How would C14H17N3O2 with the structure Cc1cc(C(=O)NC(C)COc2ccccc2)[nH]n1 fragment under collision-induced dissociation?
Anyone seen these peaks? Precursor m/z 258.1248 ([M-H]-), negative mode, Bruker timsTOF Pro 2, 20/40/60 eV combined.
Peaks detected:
93.031/16%
93.034/100% C6H5O-
164.082/25% C8H10N3O-
Collision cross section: 186.4
